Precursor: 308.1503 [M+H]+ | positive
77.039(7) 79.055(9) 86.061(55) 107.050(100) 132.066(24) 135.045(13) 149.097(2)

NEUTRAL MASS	307.1420
FORMULA	C16H21NO5
FRAGMENTS	135.045 C8H7O2+; 132.066 C5H10NO3+; 107.050 C7H7O+; 86.061 C4H8NO+; 79.055 C6H7+; 77.039 C6H5+
NAME	4-{2-[2-(propan-2-yloxy)phenyl]acetyl}morpholine-2-carboxylic acid
SMILES	CC(C)Oc1ccccc1CC(=O)N1CCOC(C(=O)O)C1
INSTRUMENT	Bruker timsTOF Pro 2
COLLISION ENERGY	40 eV
CCS	169.3
